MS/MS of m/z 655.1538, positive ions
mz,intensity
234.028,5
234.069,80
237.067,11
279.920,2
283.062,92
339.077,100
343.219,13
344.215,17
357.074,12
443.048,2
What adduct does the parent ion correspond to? [2M+Na]+. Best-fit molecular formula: C14H13ClN6O. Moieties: benzene ring, pyrrolidine, aryl chloride. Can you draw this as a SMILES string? Clc1ccccc1OC1CCN(c2ccc3nnnn3n2)C1. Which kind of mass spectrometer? Bruker timsTOF Pro 2. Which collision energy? stepped 20/40/60 eV.
